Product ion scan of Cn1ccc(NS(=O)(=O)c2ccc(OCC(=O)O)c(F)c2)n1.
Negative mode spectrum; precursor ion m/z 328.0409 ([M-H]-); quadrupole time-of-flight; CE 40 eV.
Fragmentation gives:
# m/z, abundance
110.018, 58
111.025, 85
120.021, 7
126.012, 100
159.010, 4
173.979, 55
270.038, 10
Ion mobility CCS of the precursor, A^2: 162.3
